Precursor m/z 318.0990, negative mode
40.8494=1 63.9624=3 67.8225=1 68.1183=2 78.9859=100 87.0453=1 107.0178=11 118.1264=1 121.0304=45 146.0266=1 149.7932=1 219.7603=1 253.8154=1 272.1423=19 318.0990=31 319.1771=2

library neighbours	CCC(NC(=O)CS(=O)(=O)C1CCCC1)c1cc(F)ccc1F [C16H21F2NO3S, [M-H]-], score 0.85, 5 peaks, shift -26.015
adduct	[M-H]-
neutral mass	319.1054
candidate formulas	C10H23Cl2N3O4 (-0.9 ppm), C16H17NO6 (+2.2 ppm), C14H19F2NO3S (+2.8 ppm), C11H18ClN5O4 (+4.8 ppm), C9H22NO9P (+9.6 ppm); 52 CHNOPSFCl formulas within 10 ppm
formula	C14H19F2NO3S
precursor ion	C14H18F2NO3S-
fragments	107.0178 C3H7O2S-; 78.9859 CH3O2S-
smiles	CCC(NC(=O)CS(=O)(=O)C(C)C)c1cc(F)ccc1F
instrument	Bruker timsTOF Pro 2
collision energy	stepped 20/40/60 eV
ccs	178.7
